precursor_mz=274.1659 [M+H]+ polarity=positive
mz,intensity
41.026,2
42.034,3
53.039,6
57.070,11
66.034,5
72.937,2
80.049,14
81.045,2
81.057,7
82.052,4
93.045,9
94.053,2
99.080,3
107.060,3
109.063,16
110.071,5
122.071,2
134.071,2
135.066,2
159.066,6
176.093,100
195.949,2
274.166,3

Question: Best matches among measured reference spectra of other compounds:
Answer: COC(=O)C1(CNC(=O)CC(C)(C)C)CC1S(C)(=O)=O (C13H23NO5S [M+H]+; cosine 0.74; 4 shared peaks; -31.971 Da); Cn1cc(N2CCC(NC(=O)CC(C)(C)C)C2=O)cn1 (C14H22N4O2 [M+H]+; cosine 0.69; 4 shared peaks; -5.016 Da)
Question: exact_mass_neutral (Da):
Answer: 273.1590
Question: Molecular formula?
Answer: C14H19N5O
Question: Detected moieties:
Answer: amide; pyrazole
Question: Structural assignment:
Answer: C(=O)(CC(C)(C)C)Nc1ccnn1-c1ccc(C)nn1
Question: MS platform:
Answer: Orbitrap ID-X, MSn scans merged into one pseudo-MS2
Question: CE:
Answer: NCE 15/20/40/60 merged
